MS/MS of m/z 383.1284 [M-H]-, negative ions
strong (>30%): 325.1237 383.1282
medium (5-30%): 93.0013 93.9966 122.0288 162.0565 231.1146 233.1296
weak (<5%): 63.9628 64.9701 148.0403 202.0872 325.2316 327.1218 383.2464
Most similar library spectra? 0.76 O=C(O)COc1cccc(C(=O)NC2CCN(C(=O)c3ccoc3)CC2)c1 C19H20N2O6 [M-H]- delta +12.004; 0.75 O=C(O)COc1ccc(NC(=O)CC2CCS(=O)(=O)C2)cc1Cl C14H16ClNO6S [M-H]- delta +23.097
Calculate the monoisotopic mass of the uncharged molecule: 384.1355
Formula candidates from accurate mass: C17H24N2O6S (+0.4 ppm), C15H18F6N4O (-7.3 ppm), C13H25F5N2OS2 (+7.4 ppm); 128 CHNOPSFCl formulas within 10 ppm
Chemical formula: C17H24N2O6S
For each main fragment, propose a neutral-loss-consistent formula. 325.1237 C15H21N2O4S-; 233.1296 C13H17N2O2-; 231.1146 C13H15N2O2-
Compound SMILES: CCS(=O)(=O)N(C)C1CCN(C(=O)c2cccc(OCC(=O)O)c2)CC1
Compound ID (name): 2-{3-[4-(N-methylethanesulfonamido)piperidine-1-carbonyl]phenoxy}acetic acid
Instrument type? Bruker timsTOF Pro 2
Energy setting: 20/40/60 eV combined
Collision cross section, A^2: 185.4
